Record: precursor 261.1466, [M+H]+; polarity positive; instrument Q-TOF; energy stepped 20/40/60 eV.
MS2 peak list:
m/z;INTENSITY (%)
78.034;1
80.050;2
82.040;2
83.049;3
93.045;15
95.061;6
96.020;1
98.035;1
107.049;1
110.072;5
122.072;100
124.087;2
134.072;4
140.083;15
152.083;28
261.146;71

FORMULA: C12H16N6O
RDBE: 8
SMILES: Cc1cnc(NCC2CCOC2c2ncn[nH]2)nc1
